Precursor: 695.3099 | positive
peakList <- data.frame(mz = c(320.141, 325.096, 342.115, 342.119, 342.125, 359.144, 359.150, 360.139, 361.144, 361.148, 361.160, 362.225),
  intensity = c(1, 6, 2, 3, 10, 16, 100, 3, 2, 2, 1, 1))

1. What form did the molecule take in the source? [2M+Na]+
2. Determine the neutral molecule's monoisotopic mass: 336.1598
3. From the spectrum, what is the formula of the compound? C16H21FN4O3
4. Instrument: Bruker timsTOF Pro 2
5. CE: 40 eV
6. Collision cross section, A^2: 254.8
